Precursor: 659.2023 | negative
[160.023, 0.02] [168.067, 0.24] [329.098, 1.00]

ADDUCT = [2M-H]-
NEUTRAL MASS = 330.1038
FORMULA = C17H18N2O3S
FRAGMENTS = 168.067 C8H10NO3-
SMILES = O=C(NC1CCCCC1C(=O)O)c1cc(-c2ccccc2)ns1
INSTRUMENT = Bruker timsTOF Pro 2
COLLISION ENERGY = 20/40/60 eV combined
CCS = 252.1
